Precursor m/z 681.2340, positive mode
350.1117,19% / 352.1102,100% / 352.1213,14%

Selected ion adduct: [2M+Na]+
Best-fit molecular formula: C16H18F3NO3
Instrument: Bruker timsTOF Pro 2
CE: 20 eV
CCS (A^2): 250.7
